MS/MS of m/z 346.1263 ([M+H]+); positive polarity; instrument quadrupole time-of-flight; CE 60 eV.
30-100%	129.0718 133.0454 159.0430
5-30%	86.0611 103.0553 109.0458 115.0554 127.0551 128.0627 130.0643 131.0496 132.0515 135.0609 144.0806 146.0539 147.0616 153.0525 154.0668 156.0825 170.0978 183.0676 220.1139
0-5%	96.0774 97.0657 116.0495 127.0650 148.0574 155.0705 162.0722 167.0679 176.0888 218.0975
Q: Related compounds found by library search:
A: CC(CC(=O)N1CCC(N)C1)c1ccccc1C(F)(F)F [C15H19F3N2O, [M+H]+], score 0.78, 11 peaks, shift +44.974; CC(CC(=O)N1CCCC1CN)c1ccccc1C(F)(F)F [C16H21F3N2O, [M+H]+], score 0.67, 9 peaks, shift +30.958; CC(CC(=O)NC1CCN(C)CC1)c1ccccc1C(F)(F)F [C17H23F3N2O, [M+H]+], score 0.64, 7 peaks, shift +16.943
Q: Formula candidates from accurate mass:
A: C16H18F3NO4 (+0.7 ppm), C17H14F3N5 (-3.2 ppm), C11H22ClF2N5OS (-3.3 ppm), C14H18ClF2N5O (+6.5 ppm); 69 CHNOPSFCl formulas within 10 ppm
Q: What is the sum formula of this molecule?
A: C16H18F3NO4
Q: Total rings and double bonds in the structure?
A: 7
Q: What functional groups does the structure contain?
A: carboxylic acid, amide, benzene ring, morpholine, trifluoromethyl
Q: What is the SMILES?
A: C(C(=O)N1CCOC(C(=O)O)C1)C(C)c1ccccc1C(F)(F)F
